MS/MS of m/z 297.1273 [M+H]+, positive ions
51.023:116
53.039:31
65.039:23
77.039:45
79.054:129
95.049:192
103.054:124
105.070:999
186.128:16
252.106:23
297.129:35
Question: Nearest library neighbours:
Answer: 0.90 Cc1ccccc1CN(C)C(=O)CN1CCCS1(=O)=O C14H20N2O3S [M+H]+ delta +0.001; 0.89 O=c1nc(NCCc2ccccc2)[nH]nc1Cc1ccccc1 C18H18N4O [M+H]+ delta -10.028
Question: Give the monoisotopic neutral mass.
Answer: 296.1195
Question: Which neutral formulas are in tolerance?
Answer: C14H17F5O (+0.2 ppm), C14H18ClFN4 (-1.3 ppm), C14H20N2O3S (+1.9 ppm), C13H22ClFO4 (+3.2 ppm), C17H16F4 (+4.1 ppm); 18 CHNOPSFCl formulas within 5 ppm
Question: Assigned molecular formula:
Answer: C14H20N2O3S
Question: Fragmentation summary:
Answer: 105.070 C8H9+, 103.054 C8H7+, 95.049 C6H7O+, 79.054 C6H7+, 77.039 C6H5+
Question: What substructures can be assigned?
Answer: amide, sulfone, secondary amine, benzene ring
Question: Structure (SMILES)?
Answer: Cc1cccc(CNC2(C(N)=O)CCS(=O)(=O)CC2)c1
Question: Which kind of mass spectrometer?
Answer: Orbitrap ID-X, MSn scans merged into one pseudo-MS2
Question: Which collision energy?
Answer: merged NCE 20/30/40/60
